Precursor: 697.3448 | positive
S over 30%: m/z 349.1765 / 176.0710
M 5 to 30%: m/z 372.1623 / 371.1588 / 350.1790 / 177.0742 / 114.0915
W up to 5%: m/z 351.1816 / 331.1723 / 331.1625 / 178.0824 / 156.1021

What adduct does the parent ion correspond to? [2M+H]+. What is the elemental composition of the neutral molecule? C18H24N2O5. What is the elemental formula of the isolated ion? C36H49N4O10+. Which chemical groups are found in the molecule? carboxylic acid; amide; benzene ring. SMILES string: C(C)(=O)NCc1ccc(C(=O)N(CCC(=O)O)CC2CCCO2)cc1. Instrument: Bruker timsTOF Pro 2. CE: 20/40/60 eV combined. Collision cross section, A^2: 259.7.
